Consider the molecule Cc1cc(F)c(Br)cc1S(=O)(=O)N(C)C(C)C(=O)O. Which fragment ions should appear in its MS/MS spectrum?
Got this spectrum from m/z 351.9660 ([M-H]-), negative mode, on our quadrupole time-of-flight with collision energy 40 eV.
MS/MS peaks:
78.919 100
186.956 47
250.918 50
279.944 61
CCS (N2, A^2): 164.1
